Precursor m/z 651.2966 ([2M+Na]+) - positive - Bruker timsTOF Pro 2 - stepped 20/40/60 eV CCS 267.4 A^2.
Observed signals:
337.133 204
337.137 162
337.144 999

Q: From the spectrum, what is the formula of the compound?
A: C17H19FN4O
Q: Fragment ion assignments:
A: 337.144 C17H19FN4NaO+
